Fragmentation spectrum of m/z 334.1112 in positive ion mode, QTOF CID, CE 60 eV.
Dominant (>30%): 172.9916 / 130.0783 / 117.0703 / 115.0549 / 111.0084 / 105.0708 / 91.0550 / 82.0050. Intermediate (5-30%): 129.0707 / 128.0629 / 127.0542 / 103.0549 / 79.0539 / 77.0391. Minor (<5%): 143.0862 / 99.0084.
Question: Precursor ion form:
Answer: [M+H]+
Question: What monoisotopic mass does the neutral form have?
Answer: 333.1035
Question: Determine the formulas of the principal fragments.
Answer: 117.0703 C9H9+; 115.0549 C9H7+; 91.0550 C7H7+
Question: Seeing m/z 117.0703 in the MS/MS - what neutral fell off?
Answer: C8H11NO4S
Question: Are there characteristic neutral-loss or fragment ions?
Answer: 91.0550 = benzyl/tropylium; 77.0391 = phenyl
Question: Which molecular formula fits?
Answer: C17H19NO4S
Question: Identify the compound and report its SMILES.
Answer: CC1C(c2ccccc2)CCN1C(=O)c1ccc(S(C)(=O)=O)o1
